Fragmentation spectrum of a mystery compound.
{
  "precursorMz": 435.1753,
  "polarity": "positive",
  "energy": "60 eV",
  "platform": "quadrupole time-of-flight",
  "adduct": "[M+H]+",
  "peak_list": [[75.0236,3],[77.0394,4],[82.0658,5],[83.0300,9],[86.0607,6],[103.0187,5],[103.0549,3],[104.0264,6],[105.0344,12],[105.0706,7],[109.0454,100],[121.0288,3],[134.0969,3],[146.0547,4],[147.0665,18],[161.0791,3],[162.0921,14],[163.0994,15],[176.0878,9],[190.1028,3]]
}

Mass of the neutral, [M+H]+ basis: 435.1753 - 1.0073 = 434.1680 Da
formula_candidates=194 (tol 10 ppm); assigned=C22H27FN2O4S; error=+1.1 ppm; rdbe=10
Main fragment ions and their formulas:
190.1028 C12H13FN+, loss of C10H15NO4S
176.0878 C11H11FN+, loss of C11H17NO4S
163.0994 C10H13NO+, loss of C12H15FNO3S
134.0969 C9H12N+, loss of C13H16FNO4S
109.0454 C7H6F+, loss of C15H22N2O4S; fluorobenzyl
86.0607 C4H8NO+, loss of C18H20FNO3S
82.0658 C5H8N+, loss of C17H20FNO4S
Product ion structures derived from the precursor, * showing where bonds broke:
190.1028 *CC1(Cc2ccc(F)cc2)CCN(*)C1
176.0878 *N1CCC(*)(Cc2ccc(F)cc2)C1
163.0994 *c1cccc(C(=O)N(C)CC)c1
109.0454 *Cc1ccc(F)cc1
The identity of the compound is CCN(C)C(=O)c1cccc(S(=O)(=O)N2CCC(CO)(Cc3ccc(F)cc3)C2)c1, formula C22H27FN2O4S.
